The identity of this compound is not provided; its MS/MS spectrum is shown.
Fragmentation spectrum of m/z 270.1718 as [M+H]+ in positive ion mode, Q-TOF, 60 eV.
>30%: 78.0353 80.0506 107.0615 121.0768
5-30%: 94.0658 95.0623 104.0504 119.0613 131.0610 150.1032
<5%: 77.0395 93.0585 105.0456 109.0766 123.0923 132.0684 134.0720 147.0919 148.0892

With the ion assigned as [M+H]+, the free molecule has mass 270.1718 - 1.0073 = 269.1645.
11 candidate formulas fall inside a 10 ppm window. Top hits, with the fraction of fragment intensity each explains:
C15H19N5 +1.8 ppm, 98%
C12H20FN5O -2.5 ppm, 98%
C14H24ClN3 -5.0 ppm, 88%
C14H23NO4 +6.7 ppm, 51%
Tie-break: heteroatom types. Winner C15H19N5 (+1.8 ppm, RDBE 9); runner-up C12H20FN5O needs more element kinds.
Subformula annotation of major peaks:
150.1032 C8H12N3+, loss of C7H8N2
131.0610 C8H7N2+, loss of C7H13N3
121.0768 C7H9N2+, loss of C8H11N3
119.0613 C7H7N2+, loss of C8H13N3
107.0615 C6H7N2+, loss of C9H13N3
104.0504 C7H6N+, loss of C8H14N4
95.0623 C5H7N2+, loss of C10H13N3
80.0506 C5H6N+, loss of C10H14N4
78.0353 C5H4N+, loss of C10H16N4
The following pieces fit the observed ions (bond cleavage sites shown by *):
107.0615 *c1nc(C)cnc1C
80.0506 *c1ccccn1
78.0353 *c1ccccn1
Hence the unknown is n1c(C)cnc(C)c1N1CCN(c2ccccn2)CC1, corresponding to C15H19N5.
